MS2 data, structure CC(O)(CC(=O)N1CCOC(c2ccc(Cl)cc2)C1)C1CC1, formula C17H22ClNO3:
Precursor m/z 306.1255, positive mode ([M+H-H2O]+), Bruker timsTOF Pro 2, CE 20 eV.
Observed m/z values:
{70.0299, 3} <C3H4NO+>; {72.0455, 5} <C3H6NO+>; {109.0659, 3} <C7H9O+>; {155.0270, 3} <C8H8ClO+>; {196.0532, 11} <C10H11ClNO+>; {198.0687, 14} <C10H13ClNO+>; {206.0374, 6} <C11H9ClNO+>; {224.0478, 100} <C11H11ClNO2+>; {264.1155, 4} <C15H19ClNO+>; {306.1266, 86} <C17H21ClNO2+>
Collision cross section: 175.5
